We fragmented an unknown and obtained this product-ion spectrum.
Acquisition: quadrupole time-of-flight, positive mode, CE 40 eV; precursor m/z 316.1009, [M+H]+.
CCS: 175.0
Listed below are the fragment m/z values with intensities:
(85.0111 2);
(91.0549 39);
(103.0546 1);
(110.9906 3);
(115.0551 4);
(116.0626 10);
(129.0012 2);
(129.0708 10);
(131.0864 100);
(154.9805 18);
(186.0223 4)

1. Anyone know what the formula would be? C17H17NO3S
2. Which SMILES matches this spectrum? CN(C(=O)c1ccc(C(=O)O)s1)C1CCc2ccccc2C1
